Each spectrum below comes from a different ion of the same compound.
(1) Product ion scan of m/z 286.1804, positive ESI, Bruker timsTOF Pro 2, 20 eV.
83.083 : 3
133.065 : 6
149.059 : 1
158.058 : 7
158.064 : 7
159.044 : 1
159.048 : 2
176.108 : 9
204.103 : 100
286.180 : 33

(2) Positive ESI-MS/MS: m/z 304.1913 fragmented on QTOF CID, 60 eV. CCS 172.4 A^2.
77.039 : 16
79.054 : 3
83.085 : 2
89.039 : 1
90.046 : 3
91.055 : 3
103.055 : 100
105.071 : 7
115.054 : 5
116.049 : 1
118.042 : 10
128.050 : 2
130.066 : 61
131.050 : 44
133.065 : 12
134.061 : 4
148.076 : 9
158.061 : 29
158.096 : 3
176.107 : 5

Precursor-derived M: 303.1837 from 286.1804 as [M+H-H2O]+, 303.1840 from 304.1913 as [M+H]+.
Question: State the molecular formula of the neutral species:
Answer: C18H25NO3
Question: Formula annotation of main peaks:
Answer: from the [M+H]+ precursor, 158.061 C10H8NO+, 133.065 C9H9O+, 131.050 C9H7O+, 103.055 C8H7+, 77.039 C6H5+
Question: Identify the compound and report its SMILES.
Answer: CCN(C(=O)CCc1ccccc1C(=O)O)C1CCCCC1
Question: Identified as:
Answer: 2-{2-[cyclohexyl(ethyl)carbamoyl]ethyl}benzoic acid
